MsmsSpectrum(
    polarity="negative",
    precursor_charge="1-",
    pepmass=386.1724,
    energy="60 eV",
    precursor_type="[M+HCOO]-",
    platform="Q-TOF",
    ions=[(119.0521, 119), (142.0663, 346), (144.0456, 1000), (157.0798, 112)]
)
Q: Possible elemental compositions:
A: C19H23N3O3 (+0.7 ppm), C11H28ClN7OS (-6.6 ppm), C12H28N3O6P (+7.7 ppm); 43 CHNOPSFCl formulas within 10 ppm
Q: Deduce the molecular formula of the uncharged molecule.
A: C19H23N3O3
Q: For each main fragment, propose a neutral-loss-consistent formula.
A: 144.0456 C9H6NO-; 142.0663 C10H8N-
Q: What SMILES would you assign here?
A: O=C1CCN(C(=O)Cc2cc(-c3ccccc3)on2)CCCCCN1
